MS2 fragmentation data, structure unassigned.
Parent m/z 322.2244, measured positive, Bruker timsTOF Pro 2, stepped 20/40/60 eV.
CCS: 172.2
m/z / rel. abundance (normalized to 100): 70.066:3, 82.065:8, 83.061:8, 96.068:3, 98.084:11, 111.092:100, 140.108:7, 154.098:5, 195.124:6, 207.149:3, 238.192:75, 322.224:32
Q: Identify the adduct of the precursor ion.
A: [M+H]+
Q: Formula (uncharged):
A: C16H27N5O2
Q: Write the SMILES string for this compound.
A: Cc1noc(C2CN(CC3CCCCN(C)C3=O)CCN2C)n1
